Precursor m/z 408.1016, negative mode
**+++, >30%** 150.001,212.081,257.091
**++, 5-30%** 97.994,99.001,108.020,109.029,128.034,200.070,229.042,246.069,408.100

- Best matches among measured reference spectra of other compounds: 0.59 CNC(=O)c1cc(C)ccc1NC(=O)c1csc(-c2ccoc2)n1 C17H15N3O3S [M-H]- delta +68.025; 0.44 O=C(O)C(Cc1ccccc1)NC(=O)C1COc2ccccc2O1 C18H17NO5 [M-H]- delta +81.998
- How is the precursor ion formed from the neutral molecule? [M-H]-
- Molecule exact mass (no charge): 409.1096
- Candidate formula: C21H19N3O4S
- MS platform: Orbitrap ID-X
- CE: merged NCE 20/30/60
